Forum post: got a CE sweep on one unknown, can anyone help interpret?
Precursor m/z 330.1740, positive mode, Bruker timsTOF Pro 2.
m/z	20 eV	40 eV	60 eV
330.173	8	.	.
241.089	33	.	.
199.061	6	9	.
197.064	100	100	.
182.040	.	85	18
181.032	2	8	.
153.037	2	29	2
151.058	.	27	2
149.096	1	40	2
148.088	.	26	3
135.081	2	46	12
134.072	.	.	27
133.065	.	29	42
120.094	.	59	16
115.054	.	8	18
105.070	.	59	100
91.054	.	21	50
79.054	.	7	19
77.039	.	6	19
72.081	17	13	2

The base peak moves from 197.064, C10H13O2S+, at the lowest energy to 105.070, C8H9+, at the highest.
Adduct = [M+H]+
Formula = C16H27NO4S
Smiles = CCOc1cc(C)c(C(C)C)cc1S(=O)(=O)NC(CC)CO
